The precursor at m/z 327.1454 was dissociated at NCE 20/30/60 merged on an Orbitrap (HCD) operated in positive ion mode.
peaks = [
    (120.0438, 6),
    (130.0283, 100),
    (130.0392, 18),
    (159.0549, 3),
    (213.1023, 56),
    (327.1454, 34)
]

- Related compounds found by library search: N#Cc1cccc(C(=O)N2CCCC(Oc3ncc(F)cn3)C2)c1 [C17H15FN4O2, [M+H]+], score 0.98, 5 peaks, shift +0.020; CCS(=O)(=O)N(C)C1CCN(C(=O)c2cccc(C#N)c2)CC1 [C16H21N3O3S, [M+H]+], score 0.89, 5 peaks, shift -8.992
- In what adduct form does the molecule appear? [M+H]+
- Formula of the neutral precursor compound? C17H18N4O3
- Which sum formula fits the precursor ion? C17H19N4O3+
- Proposed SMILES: Cc1noc(COC2CCCN(C(=O)c3ccc(C#N)cc3)C2)n1
- Exam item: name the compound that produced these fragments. 4-{3-[(3-METHYL-1,2,4-OXADIAZOL-5-YL)METHOXY]PIPERIDINE-1-CARBONYL}BENZONITRILE
